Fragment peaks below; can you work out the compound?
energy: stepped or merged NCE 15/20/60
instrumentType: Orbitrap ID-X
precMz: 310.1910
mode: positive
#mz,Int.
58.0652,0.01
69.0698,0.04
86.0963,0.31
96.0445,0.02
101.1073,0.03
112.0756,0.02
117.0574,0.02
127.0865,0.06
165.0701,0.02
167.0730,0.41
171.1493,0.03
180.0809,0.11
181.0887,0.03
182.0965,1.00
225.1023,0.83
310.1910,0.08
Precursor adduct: [M+H]+
If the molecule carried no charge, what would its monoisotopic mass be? 309.1841
Which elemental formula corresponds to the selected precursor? C19H24N3O+
Main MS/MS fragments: 225.1023 C14H13N2O+; 182.0965 C13H12N+; 180.0809 C13H10N+; 127.0865 C6H11N2O+; 86.0963 C5H12N+
Give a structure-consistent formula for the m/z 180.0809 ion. C13H10N+
List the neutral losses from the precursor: C5H11N (piperidine) to 225.1023
Anyone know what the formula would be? C19H23N3O
From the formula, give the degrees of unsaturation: 10
What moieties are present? urea; benzene ring; pyridine; piperidine
SMILES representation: C(=O)(NC(Cc1ccccn1)c1ccccc1)N1CCCCC1
